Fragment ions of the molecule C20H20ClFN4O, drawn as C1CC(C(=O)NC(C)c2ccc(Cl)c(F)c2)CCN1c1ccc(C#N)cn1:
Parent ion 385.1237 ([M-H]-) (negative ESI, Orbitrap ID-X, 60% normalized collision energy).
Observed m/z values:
# high [> 30 %]
118.041 [C6H4N3-]
# mid [5–30 %]
50.003 [C3N-],91.030 [C5H3N2-]
# low [≤ 5 %]
128.991 [C6H3ClF-]
